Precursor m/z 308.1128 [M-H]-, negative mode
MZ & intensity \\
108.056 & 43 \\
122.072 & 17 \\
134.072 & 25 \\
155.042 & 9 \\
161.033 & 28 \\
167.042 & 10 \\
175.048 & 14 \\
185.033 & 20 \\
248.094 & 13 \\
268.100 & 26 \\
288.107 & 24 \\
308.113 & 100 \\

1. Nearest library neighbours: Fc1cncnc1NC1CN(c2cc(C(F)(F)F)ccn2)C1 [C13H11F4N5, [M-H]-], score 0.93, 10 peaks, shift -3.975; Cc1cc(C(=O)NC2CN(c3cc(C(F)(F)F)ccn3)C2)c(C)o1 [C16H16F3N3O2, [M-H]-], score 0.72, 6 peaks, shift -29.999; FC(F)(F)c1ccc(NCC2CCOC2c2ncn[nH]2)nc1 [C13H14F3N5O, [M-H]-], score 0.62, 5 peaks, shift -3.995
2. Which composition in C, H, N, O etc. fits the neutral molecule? C14H14F3N5
3. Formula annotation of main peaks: 288.107 C14H12F2N5-, 268.100 C14H11FN5-, 161.033 C6H4F3N2-, 134.072 C7H8N3-, 108.056 C5H6N3-
4. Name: 6-methyl-N-{1-[4-(trifluoromethyl)pyridin-2-yl]azetidin-3-yl}pyrimidin-4-amine
5. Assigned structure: c1nc(C)cc(NC2CN(c3cc(C(F)(F)F)ccn3)C2)n1
6. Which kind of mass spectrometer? Orbitrap ID-X
7. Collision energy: NCE 20%
